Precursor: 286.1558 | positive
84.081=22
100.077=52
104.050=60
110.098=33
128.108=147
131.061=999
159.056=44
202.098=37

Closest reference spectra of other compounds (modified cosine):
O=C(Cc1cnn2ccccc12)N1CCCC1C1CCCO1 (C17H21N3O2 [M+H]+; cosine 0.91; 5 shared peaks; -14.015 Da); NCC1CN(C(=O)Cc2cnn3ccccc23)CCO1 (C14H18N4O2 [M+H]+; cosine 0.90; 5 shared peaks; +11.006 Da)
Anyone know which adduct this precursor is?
[M+H]+
Q: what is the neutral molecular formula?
C16H19N3O2
Main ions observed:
131.061 C8H7N2+, 128.108 C7H14NO+, 104.050 C7H6N+
Annotated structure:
O=C(Cc1n[nH]c2ccccc12)N1CCOC2(CCC2)C1
What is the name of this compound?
2-(1H-indazol-3-yl)-1-{5-oxa-8-azaspiro[3.5]nonan-8-yl}ethan-1-one
MS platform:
Bruker timsTOF Pro 2
CE:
40 eV
